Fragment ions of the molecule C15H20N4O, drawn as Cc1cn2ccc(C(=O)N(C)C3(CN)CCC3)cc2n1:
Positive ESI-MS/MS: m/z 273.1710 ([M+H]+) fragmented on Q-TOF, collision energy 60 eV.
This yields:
│ MZ │ Intensity │
│ 77.0399 │ 23 │
│ 78.0351 │ 13 │
│ 103.0301 │ 11 │
│ 104.0501 │ 90 │
│ 105.0457 │ 19 │
│ 105.0585 │ 3 │
│ 118.0536 │ 9 │
│ 130.0553 │ 3 │
│ 131.0611 │ 100 │
│ 132.0689 │ 63 │
│ 133.0764 │ 20 │
│ 158.0730 │ 5 │
│ 159.0558 │ 23 │
│ 161.0712 │ 5 │
│ 176.0844 │ 7 │
│ 188.0821 │ 3 │
Collision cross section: 171.4
